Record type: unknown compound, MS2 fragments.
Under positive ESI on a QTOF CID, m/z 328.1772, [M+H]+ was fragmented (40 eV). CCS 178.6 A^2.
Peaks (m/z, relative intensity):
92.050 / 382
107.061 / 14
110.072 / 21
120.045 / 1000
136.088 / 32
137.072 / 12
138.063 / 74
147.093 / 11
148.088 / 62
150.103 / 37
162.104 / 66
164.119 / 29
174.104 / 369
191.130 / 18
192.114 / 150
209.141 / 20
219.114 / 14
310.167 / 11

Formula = C17H21N5O2
Smiles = Cc1ccncc1C(=O)NCC1CCC(c2nc(C3CC3)n[nH]2)O1
Name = N-{[(2R,5S)-5-(3-cyclopropyl-1H-1,2,4-triazol-5-yl)oxolan-2-yl]methyl}-4-methylpyridine-3-carboxamide
